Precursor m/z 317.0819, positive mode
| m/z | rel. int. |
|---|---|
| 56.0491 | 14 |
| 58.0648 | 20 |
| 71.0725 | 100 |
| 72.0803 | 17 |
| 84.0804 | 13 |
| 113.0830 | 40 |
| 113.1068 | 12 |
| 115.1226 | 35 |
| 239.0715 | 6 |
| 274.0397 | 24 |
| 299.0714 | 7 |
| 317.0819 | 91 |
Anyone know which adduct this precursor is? [M+H]+. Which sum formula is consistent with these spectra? C14H18Cl2N2O2. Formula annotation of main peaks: 274.0397 C12H14Cl2NO2+, 115.1226 C6H15N2+, 113.0830 C6H11NO+, 84.0804 C5H10N+, 72.0803 C4H10N+, 71.0725 C4H9N+, 58.0648 C3H8N+, 56.0491 C3H6N+. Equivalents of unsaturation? 6. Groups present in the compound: amide; tertiary amine; benzene ring; piperazine; aryl chloride. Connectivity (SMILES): c1c(Cl)ccc(OCC(=O)N2CCN(CC)CC2)c1Cl. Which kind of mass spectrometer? Orbitrap ID-X. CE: 30% (normalized).
